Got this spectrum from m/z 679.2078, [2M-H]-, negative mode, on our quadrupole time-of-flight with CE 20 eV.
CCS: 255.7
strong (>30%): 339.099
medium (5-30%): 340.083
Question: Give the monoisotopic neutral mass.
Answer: 340.1059
Question: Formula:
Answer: C18H16N2O5
Question: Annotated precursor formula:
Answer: C36H31N4O10-
Question: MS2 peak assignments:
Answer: 339.099 C18H15N2O5-
Question: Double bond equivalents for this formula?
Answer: 12
